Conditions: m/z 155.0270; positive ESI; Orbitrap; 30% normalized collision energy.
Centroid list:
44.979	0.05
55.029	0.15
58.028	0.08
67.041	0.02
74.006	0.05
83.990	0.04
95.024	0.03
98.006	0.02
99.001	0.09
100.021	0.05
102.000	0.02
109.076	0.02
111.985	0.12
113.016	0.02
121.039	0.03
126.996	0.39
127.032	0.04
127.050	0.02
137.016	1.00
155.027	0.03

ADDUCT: [M+H-H2O]+
NEUTRAL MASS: 172.0306
PRECURSOR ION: C6H7N2OS+
FRAGMENTS: 137.016 C6H5N2S+, 127.032 C5H7N2S+, 126.996 C4H3N2OS+, 111.985 C4H2NOS+, 99.001 C3H3N2S+, 83.990 C3H2NS+
NEUTRAL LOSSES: H2O (water) to 137.016, CO (carbon monoxide) to 127.032, C2H4 (ethylene) to 126.996
FORMULA: C6H8N2O2S
RDBE: 4
GROUPS: carboxylic acid, aniline nitrogen, thiazole
SMILES: CCNc1scnc1C(=O)O
NAME: 5-(ethylamino)-1,3-thiazole-4-carboxylic acid
